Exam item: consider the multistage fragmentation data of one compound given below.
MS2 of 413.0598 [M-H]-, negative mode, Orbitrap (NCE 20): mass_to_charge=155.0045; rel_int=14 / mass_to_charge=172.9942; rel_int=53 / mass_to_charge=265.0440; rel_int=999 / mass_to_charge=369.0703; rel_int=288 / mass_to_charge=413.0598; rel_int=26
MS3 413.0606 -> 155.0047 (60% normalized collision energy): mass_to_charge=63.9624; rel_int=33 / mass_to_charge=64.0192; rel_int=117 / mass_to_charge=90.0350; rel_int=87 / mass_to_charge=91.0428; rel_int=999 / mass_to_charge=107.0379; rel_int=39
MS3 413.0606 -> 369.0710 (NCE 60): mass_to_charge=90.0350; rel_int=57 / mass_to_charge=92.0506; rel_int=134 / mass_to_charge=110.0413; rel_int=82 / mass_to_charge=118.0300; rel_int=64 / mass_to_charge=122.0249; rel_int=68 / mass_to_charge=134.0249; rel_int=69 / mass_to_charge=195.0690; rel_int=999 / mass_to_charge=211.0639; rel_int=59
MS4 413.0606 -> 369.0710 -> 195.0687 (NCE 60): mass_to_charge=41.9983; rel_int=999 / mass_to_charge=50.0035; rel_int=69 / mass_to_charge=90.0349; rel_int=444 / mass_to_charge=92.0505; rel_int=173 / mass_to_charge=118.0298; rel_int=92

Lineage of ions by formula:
C20H14FN2O5S- -(C14H9FNO3)-> C6H5NO2S-
C20H14FN2O5S- -(CO2)-> C19H14FN2O3S- -(C6H5FNO2S)-> C13H9NO-
Formula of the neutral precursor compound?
C20H15FN2O5S
Assigned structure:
c1(S(=O)(=O)Nc2ccc(F)cc2)ccc(NC(=O)c2ccccc2C(=O)O)cc1
